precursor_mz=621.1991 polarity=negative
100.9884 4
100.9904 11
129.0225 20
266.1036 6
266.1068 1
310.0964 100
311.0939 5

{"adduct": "[2M-H]-", "formula": "C14H18ClN3O3", "precursor_ion": "C28H35Cl2N6O6-", "groups": "carboxylic acid; amide; pyrrolidine; pyrazole; aryl chloride", "smiles": "CCn1ncc(Cl)c1C(=O)N1CC(C(=O)O)C(C2CC2)C1", "name": "rac-(3R,4R)-1-(4-chloro-1-ethyl-1H-pyrazole-5-carbonyl)-4-cyclopropylpyrrolidine-3-carboxylic acid", "instrument": "Bruker timsTOF Pro 2", "collision_energy": "stepped 20/40/60 eV", "ccs": "241.3"}
